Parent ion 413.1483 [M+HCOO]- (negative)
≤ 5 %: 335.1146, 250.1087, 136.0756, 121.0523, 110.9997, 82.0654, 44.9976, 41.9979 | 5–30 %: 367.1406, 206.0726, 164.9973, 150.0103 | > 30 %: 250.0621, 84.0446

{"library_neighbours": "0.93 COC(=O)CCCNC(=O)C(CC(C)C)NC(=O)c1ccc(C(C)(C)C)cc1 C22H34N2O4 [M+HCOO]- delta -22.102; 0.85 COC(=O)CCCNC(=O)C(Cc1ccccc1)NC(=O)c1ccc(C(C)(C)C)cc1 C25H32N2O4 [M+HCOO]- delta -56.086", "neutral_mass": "368.1503", "candidate_formulas": "C18H25ClN2O4 (-0.5 ppm), C13H26Cl2N6O2 (+1.8 ppm), C12H20N10O2S (+2.6 ppm); 42 CHNOPSFCl formulas within 5 ppm", "formula": "C18H25ClN2O4", "smiles": "COC(=O)CCCNC(=O)C(CC(C)C)NC(=O)c1ccc(Cl)cc1", "instrument": "Orbitrap ID-X", "collision_energy": "NCE 15/20/60 merged"}
